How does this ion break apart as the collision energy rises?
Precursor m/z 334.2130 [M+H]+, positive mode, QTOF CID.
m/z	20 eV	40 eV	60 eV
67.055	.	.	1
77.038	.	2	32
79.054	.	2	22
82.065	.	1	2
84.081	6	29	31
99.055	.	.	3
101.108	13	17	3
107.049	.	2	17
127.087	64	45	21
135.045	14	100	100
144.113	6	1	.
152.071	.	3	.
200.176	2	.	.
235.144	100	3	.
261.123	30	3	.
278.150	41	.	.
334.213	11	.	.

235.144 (C13H19N2O2+) dominates at low energy and 135.045 (C8H7O2+) at high energy.
Which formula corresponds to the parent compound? C18H27N3O3
Deduced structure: Cc1cccc(C(=O)NC2CCN(C(=O)NC(C)(C)C)CC2)c1O
